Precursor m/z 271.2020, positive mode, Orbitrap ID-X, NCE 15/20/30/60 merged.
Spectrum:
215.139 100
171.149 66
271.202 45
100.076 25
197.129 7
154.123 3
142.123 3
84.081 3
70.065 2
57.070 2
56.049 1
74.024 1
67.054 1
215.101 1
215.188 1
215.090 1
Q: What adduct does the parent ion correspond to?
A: [M+H]+
Q: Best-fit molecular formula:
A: C14H26N2O3
Q: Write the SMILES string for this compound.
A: C1COCCN1CCC1CN(C(=O)OC(C)(C)C)C1
Q: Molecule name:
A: tert-Butyl 3-(2-morpholinoethyl)azetidine-1-carboxylate
